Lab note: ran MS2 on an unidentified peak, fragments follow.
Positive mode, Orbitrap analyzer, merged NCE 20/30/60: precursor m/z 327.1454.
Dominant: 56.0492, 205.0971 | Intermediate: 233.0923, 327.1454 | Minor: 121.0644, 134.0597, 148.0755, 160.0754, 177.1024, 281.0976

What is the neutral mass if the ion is [M+H]+? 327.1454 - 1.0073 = 326.1381 Da.
The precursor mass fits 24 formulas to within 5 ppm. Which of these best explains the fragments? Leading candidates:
C17H18N4O3 +0.7 ppm, 99%
C10H18N10OS -1.4 ppm, 99%
C14H19FN4O4 -2.8 ppm, 99%
C12H19ClN8O +3.3 ppm, 99%
C11H19N8O2P +3.9 ppm, 99%
Equal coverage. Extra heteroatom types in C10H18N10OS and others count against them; C17H18N4O3 stands (+0.7 ppm, RDBE 11).
How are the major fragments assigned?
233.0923 C12H13N2O3+, loss of C5H6N2
205.0971 C11H13N2O2+, loss of C6H6N2O
121.0644 C8H9O+, loss of C9H10N4O2
56.0492 C3H6N+, loss of C14H13N3O3
Likely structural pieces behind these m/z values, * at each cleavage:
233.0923 *C(=O)CN1CCN(c2ccccc2OC)C1=O
205.0971 *CN1CCN(c2ccccc2OC)C1=O
Best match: COc1ccccc1N1CCN(CC(=O)Nc2cccnc2)C1=O [C17H18N4O3]
